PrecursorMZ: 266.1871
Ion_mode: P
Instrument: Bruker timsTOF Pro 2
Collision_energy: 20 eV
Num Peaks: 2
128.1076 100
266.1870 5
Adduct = [M+H]+
Formula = C14H23N3O2
Fragments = 128.1076 C7H14NO+
Smiles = CC1CN(Cc2nc(C3CCCC3)no2)CC1CO
